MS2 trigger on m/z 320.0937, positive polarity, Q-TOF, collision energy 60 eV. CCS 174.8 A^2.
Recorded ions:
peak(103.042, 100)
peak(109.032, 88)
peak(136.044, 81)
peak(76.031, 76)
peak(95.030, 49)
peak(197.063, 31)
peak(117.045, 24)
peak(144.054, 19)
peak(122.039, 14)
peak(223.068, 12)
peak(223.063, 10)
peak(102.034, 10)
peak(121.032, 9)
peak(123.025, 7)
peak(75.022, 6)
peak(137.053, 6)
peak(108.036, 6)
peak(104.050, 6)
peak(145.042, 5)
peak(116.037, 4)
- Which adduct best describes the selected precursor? [M+H]+
- Computed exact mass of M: 319.0869
- What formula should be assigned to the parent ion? C17H11FN5O+
- Assigned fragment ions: 95.030 C6H4F+; 75.022 C6H3+
- Label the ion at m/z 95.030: C6H4F+
- What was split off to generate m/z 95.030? C11H7N5O
- Predicted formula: C17H10FN5O
- What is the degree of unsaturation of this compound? 15
- Which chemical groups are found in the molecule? nitrile, benzene ring, pyrimidine, aryl fluoride
- 2D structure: N#CCn1c(=O)n2nc(-c3cccc(F)c3)nc2c2ccccc21
